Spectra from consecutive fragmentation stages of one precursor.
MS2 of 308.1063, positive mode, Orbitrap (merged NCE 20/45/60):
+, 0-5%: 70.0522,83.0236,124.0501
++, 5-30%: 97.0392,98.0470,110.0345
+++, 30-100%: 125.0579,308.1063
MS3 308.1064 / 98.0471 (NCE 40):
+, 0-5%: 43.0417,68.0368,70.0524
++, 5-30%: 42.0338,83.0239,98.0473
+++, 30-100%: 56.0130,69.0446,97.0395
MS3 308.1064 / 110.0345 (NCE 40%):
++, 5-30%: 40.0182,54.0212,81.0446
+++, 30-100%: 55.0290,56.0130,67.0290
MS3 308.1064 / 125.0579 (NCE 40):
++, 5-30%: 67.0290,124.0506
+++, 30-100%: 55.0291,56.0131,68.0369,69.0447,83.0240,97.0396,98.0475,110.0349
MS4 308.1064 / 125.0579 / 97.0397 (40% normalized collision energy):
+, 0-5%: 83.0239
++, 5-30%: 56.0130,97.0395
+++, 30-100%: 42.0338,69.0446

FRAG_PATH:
C14H18N3O3S+, minus C10H14O2S gives C4H4N3O+
C14H18N3O3S+, minus C9H11O2S gives C5H7N3O+, minus CH2N gives C4H5N2O+
ADDUCT	[M+H]+
FORMULA	C14H17N3O3S
SMILES	COc1ncc(NS(=O)(=O)c2c(C)cc(C)cc2C)cn1
